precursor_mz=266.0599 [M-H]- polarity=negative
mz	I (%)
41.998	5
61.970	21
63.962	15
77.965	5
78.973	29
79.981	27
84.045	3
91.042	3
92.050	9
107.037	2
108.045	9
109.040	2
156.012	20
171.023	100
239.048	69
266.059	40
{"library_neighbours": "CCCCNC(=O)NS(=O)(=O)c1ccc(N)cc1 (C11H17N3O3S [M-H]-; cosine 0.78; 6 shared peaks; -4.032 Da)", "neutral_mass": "267.0678", "candidate_formulas": "C6H14ClN7OS (+1.0 ppm), C8H11F2N3O5 (+1.9 ppm), C11H13N3O3S (-2.2 ppm), C11H10F5NO (-4.0 ppm), C19H9NO (-4.6 ppm); 15 CHNOPSFCl formulas within 5 ppm", "formula": "C11H13N3O3S", "fragments": "239.048 C10H11N2O3S-; 171.023 C6H7N2O2S-; 156.012 C6H6NO2S-; 92.050 C6H6N-; 79.981 H2NO2S-; 78.973 HNO2S-; 63.962 O2S-; 61.970 NOS-", "class": "Benzenoids > Benzene and substituted derivatives > Benzenesulfonamides", "smiles": "Cc1noc(NS(=O)(=O)c2ccc(N)cc2)c1C", "name": "sulfisoxazole", "instrument": "Orbitrap ID-X, MSn scans merged into one pseudo-MS2", "collision_energy": "merged NCE 20/30/40/60"}
